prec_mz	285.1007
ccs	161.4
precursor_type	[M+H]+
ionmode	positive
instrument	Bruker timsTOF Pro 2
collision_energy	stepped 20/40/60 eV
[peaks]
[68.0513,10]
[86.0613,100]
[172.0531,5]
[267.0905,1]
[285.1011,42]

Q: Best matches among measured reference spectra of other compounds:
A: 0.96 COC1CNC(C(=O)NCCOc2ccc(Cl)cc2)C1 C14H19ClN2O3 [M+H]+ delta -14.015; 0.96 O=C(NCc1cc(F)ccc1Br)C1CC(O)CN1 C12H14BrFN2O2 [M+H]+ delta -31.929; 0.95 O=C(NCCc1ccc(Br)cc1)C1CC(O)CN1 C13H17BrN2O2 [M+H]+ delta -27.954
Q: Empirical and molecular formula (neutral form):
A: C13H17ClN2O3
Q: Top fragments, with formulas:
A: 172.0531 C8H11ClNO+, 86.0613 C4H8NO+, 68.0513 C4H6N+
Q: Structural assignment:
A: O=C(NCCOc1cccc(Cl)c1)C1CC(O)CN1
